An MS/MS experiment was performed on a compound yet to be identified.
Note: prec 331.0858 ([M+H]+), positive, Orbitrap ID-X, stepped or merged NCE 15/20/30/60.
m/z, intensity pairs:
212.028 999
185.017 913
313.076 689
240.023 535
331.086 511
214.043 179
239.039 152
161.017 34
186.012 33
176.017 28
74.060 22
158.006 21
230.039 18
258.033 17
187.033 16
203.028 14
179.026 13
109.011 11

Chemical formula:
C15H14N4O3S
Best-matching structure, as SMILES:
O=C(NC(CO)CO)c1nccnc1-c1nc2ccccc2s1
